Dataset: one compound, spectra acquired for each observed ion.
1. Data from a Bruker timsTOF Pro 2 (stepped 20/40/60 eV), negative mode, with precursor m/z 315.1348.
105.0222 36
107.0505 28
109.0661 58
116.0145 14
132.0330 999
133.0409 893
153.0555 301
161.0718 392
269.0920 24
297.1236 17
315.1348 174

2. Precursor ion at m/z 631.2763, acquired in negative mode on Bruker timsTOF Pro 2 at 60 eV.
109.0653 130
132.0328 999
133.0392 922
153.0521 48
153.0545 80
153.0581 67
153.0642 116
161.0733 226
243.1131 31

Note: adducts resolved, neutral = 316.1421 from 315.1348 as [M-H]-; 316.1418 from 631.2763 as [2M-H]-.
Q: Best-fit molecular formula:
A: C17H20N2O4
Q: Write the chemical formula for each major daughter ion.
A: from the [2M-H]- precursor, 161.0733 C9H9N2O-; 153.0545 C8H9O3-; 133.0392 C7H5N2O-; 132.0328 C7H4N2O-; 109.0653 C7H9O-
Q: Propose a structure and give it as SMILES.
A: CCOc1ccc(C#N)cc1NC(=O)CC1(C(=O)O)CCCC1
